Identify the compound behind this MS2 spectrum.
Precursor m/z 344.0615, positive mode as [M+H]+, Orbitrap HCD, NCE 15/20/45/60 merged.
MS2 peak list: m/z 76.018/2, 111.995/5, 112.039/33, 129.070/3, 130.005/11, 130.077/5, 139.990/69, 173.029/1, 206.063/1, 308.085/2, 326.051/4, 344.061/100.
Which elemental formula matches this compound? C17H14ClN3OS
What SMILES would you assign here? Cc1ccc(-c2csc(NC(=O)c3cccnc3Cl)n2)c(C)c1
